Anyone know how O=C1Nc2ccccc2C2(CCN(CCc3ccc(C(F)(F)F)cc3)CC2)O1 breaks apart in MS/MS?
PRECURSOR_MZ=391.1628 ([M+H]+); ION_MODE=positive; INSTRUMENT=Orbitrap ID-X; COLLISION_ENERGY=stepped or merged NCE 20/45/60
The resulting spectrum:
>30% | 146.096 [C10H12N+]	153.051 [C9H7F2+]	173.057 [C9H8F3+]	202.084 [C10H11F3N+]	391.166
5-30% | 118.065 [C8H8N+]	131.073 [C9H9N+]	132.081 [C9H10N+]	133.045 [C9H6F+]	246.036	263.063 [C13H9F2N2O2+]	347.174 [C20H22F3N2+]
